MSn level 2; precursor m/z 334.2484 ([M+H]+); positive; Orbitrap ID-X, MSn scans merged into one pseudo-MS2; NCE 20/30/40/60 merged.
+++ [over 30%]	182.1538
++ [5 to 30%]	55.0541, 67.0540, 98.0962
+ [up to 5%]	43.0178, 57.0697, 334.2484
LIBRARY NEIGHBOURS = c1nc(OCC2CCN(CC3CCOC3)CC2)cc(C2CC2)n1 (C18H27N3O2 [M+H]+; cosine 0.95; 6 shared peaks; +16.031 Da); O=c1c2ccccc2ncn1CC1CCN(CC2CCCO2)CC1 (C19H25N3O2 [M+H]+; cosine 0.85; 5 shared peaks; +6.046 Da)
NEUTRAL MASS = 333.2416
FORMULA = C19H31N3O2
DIAGNOSTIC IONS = 57.0697 = butyl cation
SMILES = CC(C)(C)c1ccc(OCC2CCN(CC3CCOC3)CC2)nn1
